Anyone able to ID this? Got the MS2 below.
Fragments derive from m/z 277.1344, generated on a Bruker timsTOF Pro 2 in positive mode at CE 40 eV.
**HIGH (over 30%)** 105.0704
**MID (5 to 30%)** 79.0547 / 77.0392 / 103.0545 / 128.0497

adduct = [M+H]+
formula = C15H17FN2O2
smiles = Cc1ccoc1C(C)NC(C(N)=O)c1ccc(F)cc1
